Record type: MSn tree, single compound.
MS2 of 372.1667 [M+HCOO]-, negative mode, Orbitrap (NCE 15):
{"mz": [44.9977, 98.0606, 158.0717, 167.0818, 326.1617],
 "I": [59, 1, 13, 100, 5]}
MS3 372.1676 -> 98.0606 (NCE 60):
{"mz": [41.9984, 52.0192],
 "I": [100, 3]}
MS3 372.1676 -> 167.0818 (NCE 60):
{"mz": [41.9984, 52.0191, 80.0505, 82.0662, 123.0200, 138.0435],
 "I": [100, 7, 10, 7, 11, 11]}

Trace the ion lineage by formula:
C18H22N5O4- -(C13H14N4O3)-> C5H8NO-
C18H22N5O4- -(C10H11N3O2)-> C8H11N2O2-
- Composition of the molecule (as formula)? C17H21N5O2
- Proposed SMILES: CNC(=O)C1CCCCN1C(=O)Cn1cnc(-c2ccccc2)n1
